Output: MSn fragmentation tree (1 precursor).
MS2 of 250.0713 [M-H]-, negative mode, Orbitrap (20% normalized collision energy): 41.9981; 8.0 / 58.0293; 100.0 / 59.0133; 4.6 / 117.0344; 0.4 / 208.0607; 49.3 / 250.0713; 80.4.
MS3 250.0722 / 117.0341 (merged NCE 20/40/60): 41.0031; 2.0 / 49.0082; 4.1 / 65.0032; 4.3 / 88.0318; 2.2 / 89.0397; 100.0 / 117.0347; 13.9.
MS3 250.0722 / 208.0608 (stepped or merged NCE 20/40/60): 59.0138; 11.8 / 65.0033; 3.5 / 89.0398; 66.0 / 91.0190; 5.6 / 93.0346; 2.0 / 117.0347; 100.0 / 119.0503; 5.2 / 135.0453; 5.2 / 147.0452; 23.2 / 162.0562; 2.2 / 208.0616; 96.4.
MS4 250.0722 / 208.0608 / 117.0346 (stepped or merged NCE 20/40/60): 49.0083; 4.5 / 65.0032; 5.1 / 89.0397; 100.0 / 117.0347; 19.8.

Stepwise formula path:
C12H12NO5-, minus C4H7NO4 gives C8H5O-
C12H12NO5-, minus C2H2O gives C10H10NO4-, minus C2H5NO3 gives C8H5O-
1. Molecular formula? C12H13NO5
2. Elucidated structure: CC(=O)NC(CC(=O)O)c1ccc2c(c1)OCO2
